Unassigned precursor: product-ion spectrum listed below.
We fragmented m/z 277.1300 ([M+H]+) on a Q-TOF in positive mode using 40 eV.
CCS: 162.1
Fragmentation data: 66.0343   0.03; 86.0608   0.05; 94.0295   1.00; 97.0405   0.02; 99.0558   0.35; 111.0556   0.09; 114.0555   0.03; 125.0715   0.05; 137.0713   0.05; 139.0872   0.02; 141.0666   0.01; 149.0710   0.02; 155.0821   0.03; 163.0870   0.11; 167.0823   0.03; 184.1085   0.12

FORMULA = C13H16N4O3
GROUPS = amide, pyrazole
SMILES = Cn1cc(OC2COCC2NC(=O)c2ccc[nH]2)cn1
